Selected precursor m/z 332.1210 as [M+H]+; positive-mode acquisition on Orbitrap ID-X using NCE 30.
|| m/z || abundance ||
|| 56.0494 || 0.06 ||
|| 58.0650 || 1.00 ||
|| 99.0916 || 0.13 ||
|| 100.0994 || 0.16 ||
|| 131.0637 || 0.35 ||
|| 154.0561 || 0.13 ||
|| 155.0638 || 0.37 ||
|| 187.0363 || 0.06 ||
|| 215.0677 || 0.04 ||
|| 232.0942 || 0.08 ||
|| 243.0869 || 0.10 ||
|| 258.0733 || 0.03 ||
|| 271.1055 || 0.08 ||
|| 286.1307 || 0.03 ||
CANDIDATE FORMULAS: C12H21N5O2S2 (+0.2 ppm), C9H17ClF3N7O (+0.6 ppm), C11H21Cl2F2N5 (-1.5 ppm), C14H16F3N3O3 (-2.0 ppm), C14H22ClN3O2S (+4.8 ppm); 30 CHNOPSFCl formulas within 5 ppm
FORMULA: C12H21N5O2S2
FRAGMENTS: 155.0638 C7H11N2S+, 131.0637 C5H11N2S+, 58.0650 C3H8N+
DIAGNOSTIC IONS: 58.0650 = dimethyliminium
GROUPS: tertiary amine, nitro, thioether, thiazole
SMILES: S(CCNC(=C[N+](=O)[O-])NC)Cc1csc(CN(C)C)n1
NAME: Axid Ar
